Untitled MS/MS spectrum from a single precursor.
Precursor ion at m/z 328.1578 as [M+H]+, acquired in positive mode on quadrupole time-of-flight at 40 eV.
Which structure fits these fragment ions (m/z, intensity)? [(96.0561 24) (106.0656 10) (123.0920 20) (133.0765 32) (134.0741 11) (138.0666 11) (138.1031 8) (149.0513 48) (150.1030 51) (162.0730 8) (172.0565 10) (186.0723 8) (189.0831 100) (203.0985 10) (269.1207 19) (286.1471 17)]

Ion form [M+H]+; neutral M computed as 328.1578 - 1.0073 = 327.1505.
Candidate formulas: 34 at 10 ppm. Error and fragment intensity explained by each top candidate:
C14H19F2N5O2 -0.5 ppm, 95%
C17H18FN5O +3.0 ppm, 95%
C12H21N7O2S +8.5 ppm, 95%
The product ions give C17H18FN5O and C14H19F2N5O2 the same support; formula: C17H18FN5O (+3.0 ppm, RDBE 11).
Assign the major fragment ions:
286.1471 C15H17FN5+, loss of ketene (C2H2O)
269.1207 C15H14FN4+, loss of C2H5NO
189.0831 C11H10FN2+, loss of C6H9N3O
150.1030 C8H12N3+, loss of C9H7FN2O
149.0513 C8H6FN2+, loss of C9H13N3O
138.0666 C6H8N3O+, loss of C11H11FN2
133.0765 C8H9N2+, loss of C9H10FN3O
123.0920 C7H11N2+, loss of C10H8FN3O
96.0561 C4H6N3+, loss of C13H13FN2O
Candidate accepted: CC(=O)Nc1c[nH]nc1C1CCCN(c2cccc(F)c2C#N)C1, C17H18FN5O.
